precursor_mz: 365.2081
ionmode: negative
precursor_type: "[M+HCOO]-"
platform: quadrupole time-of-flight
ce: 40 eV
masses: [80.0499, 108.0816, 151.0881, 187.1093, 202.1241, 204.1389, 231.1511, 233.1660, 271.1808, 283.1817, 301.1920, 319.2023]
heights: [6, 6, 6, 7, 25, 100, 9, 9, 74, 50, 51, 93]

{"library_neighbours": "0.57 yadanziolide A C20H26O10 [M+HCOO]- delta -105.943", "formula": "C18H28N2O3", "fragments": "319.2023 C18H27N2O3-, 271.1808 C17H23N2O-, 204.1389 C13H18NO-", "smiles": "CCc1ccc(C(C)NC(=O)C(C)N2CC(O)CC2CO)cc1"}
